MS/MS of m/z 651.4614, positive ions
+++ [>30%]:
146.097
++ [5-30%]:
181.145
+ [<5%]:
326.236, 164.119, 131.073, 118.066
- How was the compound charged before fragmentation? [2M+H]+
- Based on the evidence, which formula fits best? C19H27N5
- Propose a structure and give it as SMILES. CC(C)c1nnc2n1CC(NC1CCCNc3ccccc31)CC2
- Instrument: Bruker timsTOF Pro 2
- CE: 60 eV
- Collision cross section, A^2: 274.7
